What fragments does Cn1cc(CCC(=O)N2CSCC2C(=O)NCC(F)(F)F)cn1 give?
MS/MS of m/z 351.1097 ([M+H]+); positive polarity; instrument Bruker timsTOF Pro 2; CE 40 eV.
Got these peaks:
MZ <- c(88.022, 95.061, 137.072)
rel_int <- c(9, 100, 37)
Collision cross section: 171.8
